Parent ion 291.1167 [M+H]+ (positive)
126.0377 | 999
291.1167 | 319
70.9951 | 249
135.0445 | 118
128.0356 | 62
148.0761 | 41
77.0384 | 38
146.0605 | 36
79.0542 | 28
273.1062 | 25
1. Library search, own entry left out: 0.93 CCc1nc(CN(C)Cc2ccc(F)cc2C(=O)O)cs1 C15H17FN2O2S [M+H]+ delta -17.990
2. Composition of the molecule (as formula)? C15H18N2O2S
3. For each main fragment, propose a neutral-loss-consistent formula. 148.0761 C9H10NO+, 146.0605 C9H8NO+, 135.0445 C8H7O2+, 126.0377 C6H8NS+, 77.0384 C6H5+
4. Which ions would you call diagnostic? 77.0384 = phenyl
5. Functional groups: carboxylic acid; tertiary amine; benzene ring; thiazole
6. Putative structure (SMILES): C(C)c1nc(CN(C)Cc2ccccc2C(=O)O)cs1
7. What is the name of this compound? 2-({[(2-ethyl-1,3-thiazol-4-yl)methyl](methyl)amino}methyl)benzoic acid
8. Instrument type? Bruker timsTOF Pro 2
9. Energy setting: stepped 20/40/60 eV
10. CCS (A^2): 163.3
